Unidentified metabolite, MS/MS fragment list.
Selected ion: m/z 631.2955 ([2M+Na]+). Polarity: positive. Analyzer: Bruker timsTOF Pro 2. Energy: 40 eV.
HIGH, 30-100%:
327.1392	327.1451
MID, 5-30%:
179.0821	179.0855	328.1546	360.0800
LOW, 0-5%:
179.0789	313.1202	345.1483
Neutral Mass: 304.1535
Precursor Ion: C30H40N8NaO6+
Fragments: 179.0821 C9H11N2O2+
Formula: C15H20N4O3
Rdbe: 8
Groups: amide, pyrazole
Smiles: Cc1cc(CN(C)C(=O)c2n[nH]c3c2CC(C)OC3C)no1
